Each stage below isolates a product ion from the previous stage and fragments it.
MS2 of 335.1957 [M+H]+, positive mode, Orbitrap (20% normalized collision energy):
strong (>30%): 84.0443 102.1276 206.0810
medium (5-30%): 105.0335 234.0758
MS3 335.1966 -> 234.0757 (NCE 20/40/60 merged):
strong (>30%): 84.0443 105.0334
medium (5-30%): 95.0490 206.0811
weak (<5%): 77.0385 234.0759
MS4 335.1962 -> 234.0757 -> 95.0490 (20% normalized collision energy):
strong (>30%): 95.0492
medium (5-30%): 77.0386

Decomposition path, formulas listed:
C18H27N2O4+ -(C6H15N)-> C12H12NO4+ -(C6H5NO3)-> C6H7O+
Q: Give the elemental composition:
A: C18H26N2O4
Q: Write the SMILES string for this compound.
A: CCCN(CCC)C(=O)C(CCC(=O)O)NC(=O)c1ccccc1
Q: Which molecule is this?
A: proglumide
